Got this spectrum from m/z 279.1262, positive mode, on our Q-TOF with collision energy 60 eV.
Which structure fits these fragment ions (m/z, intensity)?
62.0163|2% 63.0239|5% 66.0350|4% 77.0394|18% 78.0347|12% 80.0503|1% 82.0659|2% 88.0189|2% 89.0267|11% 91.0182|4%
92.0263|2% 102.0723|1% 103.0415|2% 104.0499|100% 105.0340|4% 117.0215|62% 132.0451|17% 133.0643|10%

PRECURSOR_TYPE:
[M+H]+
Composition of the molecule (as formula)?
C13H15FN4O2
Which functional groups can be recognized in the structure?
amide, alcohol, benzene ring, pyrrolidine
Resolved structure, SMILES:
Cn1nnc2cc(C(=O)N3CC(F)CC3CO)ccc21
